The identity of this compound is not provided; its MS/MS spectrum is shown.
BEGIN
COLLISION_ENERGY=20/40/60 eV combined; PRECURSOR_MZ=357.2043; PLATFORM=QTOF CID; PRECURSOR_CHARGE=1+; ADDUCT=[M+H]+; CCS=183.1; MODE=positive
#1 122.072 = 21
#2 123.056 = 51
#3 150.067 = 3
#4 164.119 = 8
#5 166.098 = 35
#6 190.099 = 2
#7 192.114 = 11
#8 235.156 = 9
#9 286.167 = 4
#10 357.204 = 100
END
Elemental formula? C18H24N6O2
Connectivity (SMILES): CCc1cc(C(=O)N2CCOC(c3ccnc(N4CCCC4)n3)C2)[nH]n1
